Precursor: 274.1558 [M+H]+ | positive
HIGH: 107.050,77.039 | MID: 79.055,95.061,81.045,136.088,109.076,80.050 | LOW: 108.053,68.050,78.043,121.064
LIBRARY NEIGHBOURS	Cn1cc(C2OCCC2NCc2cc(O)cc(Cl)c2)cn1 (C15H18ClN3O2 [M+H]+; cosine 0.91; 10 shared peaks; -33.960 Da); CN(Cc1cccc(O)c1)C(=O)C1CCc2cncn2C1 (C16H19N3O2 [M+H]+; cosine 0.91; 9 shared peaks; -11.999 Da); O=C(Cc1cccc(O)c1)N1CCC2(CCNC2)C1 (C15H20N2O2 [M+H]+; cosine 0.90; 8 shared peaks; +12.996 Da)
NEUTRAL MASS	273.1477
CANDIDATE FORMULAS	C7H21ClFN7O (+1.9 ppm), C15H19N3O2 (+2.9 ppm), C12H23ClF3N (+5.2 ppm); 13 CHNOPSFCl formulas within 10 ppm
FORMULA	C15H19N3O2
FRAGMENTS	136.088 C7H10N3+, 107.050 C7H7O+, 95.061 C5H7N2+, 79.055 C6H7+, 77.039 C6H5+
RDBE	8
NAME	4-({[2-(methoxymethyl)-6-methylpyrimidin-4-yl](methyl)amino}methyl)phenol
SMILES	COCc1nc(C)cc(N(C)Cc2ccc(O)cc2)n1
INSTRUMENT	Bruker timsTOF Pro 2
COLLISION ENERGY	60 eV
CCS	168.7
